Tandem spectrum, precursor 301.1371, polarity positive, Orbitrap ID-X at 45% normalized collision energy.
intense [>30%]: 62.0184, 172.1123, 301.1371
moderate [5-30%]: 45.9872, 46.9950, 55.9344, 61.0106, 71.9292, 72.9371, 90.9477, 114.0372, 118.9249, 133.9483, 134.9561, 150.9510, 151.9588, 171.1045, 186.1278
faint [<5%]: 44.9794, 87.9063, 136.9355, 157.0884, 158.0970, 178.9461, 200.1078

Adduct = [M+H]+
Formula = C17H20N2OS
Smiles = CCc1ccc2nc(C)cc(C(=O)N3CCSCC3)c2c1
Name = 6-ETHYL-2-METHYL-4-(THIOMORPHOLINE-4-CARBONYL)QUINOLINE
